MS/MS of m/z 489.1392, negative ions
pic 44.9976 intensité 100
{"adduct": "[M+HCOO]-", "candidate_formulas": "C14H21ClF4N8O2 (-0.5 ppm), C24H25FO5S (+0.7 ppm), C21H30Cl2N2O2S (+1.1 ppm); 134 CHNOPSFCl formulas within 5 ppm", "formula": "C24H25FO5S", "precursor_ion": "C25H26FO7S-", "class": "Organooxygen compounds / Carbohydrates and carbohydrate conjugates", "smiles": "Cc1ccc(C2OC(CO)C(O)C(O)C2O)cc1Cc1ccc(-c2ccc(F)cc2)s1", "instrument": "Orbitrap ID-X", "collision_energy": "NCE 60"}
